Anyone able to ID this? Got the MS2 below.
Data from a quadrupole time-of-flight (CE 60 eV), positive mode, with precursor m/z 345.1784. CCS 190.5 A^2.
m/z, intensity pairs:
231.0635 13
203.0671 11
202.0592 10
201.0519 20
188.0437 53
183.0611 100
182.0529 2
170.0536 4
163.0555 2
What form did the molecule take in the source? [M+H]+
Candidate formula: C20H22F2N2O
Structure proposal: CNCC1CCN(C(=O)c2ccc(-c3ccc(F)cc3C)c(F)c2)C1
Give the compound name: [(1-{2,4'-difluoro-2'-methyl-[1,1'-biphenyl]-4-carbonyl}pyrrolidin-3-yl)methyl](methyl)amine
